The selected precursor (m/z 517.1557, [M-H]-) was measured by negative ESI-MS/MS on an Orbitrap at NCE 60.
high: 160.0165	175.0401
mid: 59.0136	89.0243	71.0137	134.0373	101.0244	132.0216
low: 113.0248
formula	C22H30O14
precursor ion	C22H29O14-
np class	Shikimates and Phenylpropanoids; Phenylpropanoids (C6-C3)
smiles	COc1cc(C=CC(=O)OC2C(O)C(CO)OC2(CO)OC2OC(CO)C(O)C(O)C2O)ccc1O
name	Sibiricose A5
